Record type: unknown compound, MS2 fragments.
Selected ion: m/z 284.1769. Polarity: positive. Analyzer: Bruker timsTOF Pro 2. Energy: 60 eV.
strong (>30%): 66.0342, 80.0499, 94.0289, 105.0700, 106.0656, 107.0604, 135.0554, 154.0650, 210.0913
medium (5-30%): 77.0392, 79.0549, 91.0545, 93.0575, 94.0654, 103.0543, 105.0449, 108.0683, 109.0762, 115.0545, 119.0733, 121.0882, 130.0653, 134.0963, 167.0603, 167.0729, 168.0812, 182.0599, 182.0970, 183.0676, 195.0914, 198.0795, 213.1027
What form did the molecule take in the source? [M+H]+. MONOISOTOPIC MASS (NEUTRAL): 283.1685. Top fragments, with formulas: 135.0554 C7H7N2O+, 107.0604 C6H7N2+, 105.0700 C8H9+. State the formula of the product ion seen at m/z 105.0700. C8H9+. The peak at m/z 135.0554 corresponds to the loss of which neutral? C10H15N. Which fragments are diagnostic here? 91.0545 = benzyl/tropylium, 77.0392 = phenyl. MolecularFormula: C17H21N3O. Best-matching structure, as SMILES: CCc1ccc(NC(=O)c2cnc(C)nc2C)cc1CC.
